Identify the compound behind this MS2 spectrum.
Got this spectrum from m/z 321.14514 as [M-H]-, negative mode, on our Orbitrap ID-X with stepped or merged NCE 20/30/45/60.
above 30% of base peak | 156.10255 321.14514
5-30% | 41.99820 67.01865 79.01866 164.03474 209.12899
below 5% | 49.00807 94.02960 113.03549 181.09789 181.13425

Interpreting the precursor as [M-H]- gives M = 321.14514 + 1.0073, i.e. 322.1524 Da.
Tolerance 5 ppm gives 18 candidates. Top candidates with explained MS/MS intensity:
C14H24F2N2O2S -0.7 ppm, 100%
C11H23ClN6O3 +1.2 ppm, 86%
C16H22N2O5 -1.4 ppm, 100%
C10H23N6O4P +1.8 ppm, 86%
C9H19FN8O4 +3.4 ppm, 86%
Fragment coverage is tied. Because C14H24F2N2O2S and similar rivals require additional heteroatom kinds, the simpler C16H22N2O5 is chosen (-1.4 ppm; RDBE 7).
Fragment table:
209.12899 C11H17N2O2-, loss of C5H4O3
164.03474 C8H6NO3-, loss of C8H15NO2
156.10255 C8H14NO2-, loss of C8H7NO3
94.02960 C5H4NO-, loss of C11H17NO4
79.01866 C5H3O-, loss of C11H18N2O4
67.01865 C4H3O-, loss of C12H18N2O4
41.99820 CNO-, loss of C15H21NO4; cyanate
In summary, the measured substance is CC(NC(=O)c1ccco1)C(=O)N1CCCC(CCC(=O)O)C1, of composition C16H22N2O5.
